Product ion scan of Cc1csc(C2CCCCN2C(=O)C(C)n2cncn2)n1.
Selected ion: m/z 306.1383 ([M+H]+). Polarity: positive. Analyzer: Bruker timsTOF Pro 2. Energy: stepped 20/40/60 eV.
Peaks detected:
[70.065]=77
[84.081]=128
[96.056]=49
[100.022]=105
[110.097]=71
[112.022]=121
[126.038]=98
[137.030]=66
[138.037]=128
[139.044]=93
[140.052]=41
[150.038]=38
[151.045]=35
[152.053]=32
[164.053]=39
[166.069]=269
[168.053]=44
[193.089]=194
[237.105]=172
[306.139]=1000
